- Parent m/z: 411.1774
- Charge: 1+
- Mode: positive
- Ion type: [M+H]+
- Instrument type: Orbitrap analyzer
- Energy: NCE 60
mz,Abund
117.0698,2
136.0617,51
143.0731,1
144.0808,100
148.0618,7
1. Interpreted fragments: 148.0618 C6H6N5+; 144.0808 C10H10N+; 136.0617 C5H6N5+
2. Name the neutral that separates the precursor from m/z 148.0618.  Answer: C14H17NO4
3. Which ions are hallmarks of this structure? 136.0617 = protonated adenine
4. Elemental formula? C20H22N6O4
5. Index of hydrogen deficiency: 13
6. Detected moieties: alcohol; aniline nitrogen; benzene ring; indole; imidazole; pyrimidine
7. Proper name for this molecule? A2AR-agonist-1
8. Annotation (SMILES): OCC1OC(n2cnc3c(NCCc4c[nH]c5ccccc45)ncnc32)C(O)C1O
